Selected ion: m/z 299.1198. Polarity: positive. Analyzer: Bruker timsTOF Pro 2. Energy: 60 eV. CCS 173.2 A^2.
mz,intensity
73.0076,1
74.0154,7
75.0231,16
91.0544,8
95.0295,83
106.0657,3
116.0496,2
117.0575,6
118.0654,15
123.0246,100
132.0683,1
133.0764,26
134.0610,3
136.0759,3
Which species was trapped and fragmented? [M+H]+. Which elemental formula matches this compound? C17H15FN2O2. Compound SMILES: CC(=O)N1CCc2cc(NC(=O)c3ccccc3F)ccc21.
